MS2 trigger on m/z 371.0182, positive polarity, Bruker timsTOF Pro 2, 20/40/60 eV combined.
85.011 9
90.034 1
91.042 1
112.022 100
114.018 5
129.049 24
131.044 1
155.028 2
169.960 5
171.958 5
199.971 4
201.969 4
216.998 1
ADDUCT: [M+H]+
FORMULA: C13H15BrN4O2S
FRAGMENTS: 199.971 C7H7BrNO+, 169.960 C6H5BrN+, 129.049 C5H9N2S+, 112.022 C5H6NS+
GROUPS: methoxy; urea; pyridine; thiazole; aryl bromide
SMILES: c1nc(C(C)NC(=O)NCc2cc(Br)cnc2OC)cs1
